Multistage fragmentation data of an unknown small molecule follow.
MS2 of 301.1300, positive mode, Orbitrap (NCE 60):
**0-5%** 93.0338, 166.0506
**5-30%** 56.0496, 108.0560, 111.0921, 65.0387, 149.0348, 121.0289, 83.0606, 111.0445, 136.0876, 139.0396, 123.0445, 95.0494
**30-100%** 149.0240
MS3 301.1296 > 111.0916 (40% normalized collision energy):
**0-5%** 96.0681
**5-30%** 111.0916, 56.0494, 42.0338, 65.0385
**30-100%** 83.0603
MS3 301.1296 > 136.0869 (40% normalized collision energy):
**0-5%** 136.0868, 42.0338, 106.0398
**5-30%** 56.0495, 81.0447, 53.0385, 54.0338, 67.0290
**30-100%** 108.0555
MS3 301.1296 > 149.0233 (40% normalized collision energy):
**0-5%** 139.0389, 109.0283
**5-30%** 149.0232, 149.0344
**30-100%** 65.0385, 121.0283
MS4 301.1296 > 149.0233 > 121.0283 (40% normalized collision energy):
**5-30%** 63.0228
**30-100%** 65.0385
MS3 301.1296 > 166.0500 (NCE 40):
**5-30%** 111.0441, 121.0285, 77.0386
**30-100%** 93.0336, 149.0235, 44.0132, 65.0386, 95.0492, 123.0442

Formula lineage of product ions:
C15H17N4O3+ -(C9H6N2O3)-> C6H11N2+
C15H17N4O3+ -(C8H7NO3)-> C7H10N3+
C15H17N4O3+ -(C7H12N4)-> C8H5O3+ -(CO)-> C7H5O2+
C15H17N4O3+ -(C7H9N3)-> C8H8NO3+
PRECURSOR_TYPE: [M+H]+
Which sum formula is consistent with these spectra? C15H16N4O3
Translate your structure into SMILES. c1cc2c(cc1C(=O)NN=Cc1cn(CC)nc1C)OCO2
